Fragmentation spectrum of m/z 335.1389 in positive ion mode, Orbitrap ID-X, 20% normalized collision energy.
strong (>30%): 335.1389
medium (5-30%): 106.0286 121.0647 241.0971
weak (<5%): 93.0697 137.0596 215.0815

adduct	[M+H]+
formula	C20H18N2O3
fragments	241.0971 C14H13N2O2+; 215.0815 C12H11N2O2+; 121.0647 C8H9O+; 106.0286 C6H4NO+
groups	amide, benzene ring, pyridine
smiles	O=C(Nc1cccc(OCCOc2ccccc2)c1)c1cccnc1
name	N-[3-(2-phenoxyethoxy)phenyl]nicotinamide
